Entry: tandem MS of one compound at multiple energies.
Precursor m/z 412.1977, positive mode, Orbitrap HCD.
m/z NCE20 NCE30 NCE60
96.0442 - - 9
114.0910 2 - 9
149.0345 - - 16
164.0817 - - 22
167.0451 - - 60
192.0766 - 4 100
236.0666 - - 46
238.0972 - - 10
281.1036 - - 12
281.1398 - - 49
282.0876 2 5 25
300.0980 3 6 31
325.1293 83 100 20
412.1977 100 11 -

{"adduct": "[M+H]+", "formula": "C21H25N5O4", "smiles": "Cc1ccc(-n2c(=O)[nH]c3c(C(=O)NCCN4CCOCC4)cn(C)c3c2=O)cc1"}
